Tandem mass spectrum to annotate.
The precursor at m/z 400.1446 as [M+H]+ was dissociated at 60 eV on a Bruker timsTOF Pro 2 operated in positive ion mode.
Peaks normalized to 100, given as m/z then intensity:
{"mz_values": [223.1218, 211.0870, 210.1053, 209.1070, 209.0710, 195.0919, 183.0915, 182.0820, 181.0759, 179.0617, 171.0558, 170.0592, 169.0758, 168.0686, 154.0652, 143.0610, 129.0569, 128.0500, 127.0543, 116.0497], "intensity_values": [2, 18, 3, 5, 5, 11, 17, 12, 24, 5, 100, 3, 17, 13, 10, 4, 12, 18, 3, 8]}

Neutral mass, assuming [M+H]+: 400.1446 - 1.0073 = 399.1373 Da.
132 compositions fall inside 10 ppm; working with C19H21N5O3S (+2.0 ppm; RDBE 12).
Subformula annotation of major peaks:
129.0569 C9H7N+, loss of C10H15N4O3S
128.0500 C9H6N+, loss of C10H16N4O3S
Output: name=6-methyl-4-[5-methyl-1-(quinolin-6-yl)-1H-1,2,3-triazole-4-carbonyl]-1lambda6,4-thiazepane-1,1-dione; formula=C19H21N5O3S; smiles=Cc1c(C(=O)N2CCS(=O)(=O)CC(C)C2)nnn1-c1ccc2ncccc2c1
